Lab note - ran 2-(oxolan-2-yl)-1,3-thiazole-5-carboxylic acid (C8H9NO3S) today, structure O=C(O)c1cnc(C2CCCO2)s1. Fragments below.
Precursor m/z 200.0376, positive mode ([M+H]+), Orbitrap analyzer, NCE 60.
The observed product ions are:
58.9947 : 400
71.0488 : 381 <C4H7O+>
86.0056 : 180 <C3H4NS+>
98.0056 : 276 <C4H4NS+>
123.0135 : 999 <C6H5NS+>
136.0214 : 477 <C7H6NS+>
138.0371 : 166 <C7H8NS+>
167.0036 : 214 <C7H5NO2S+>
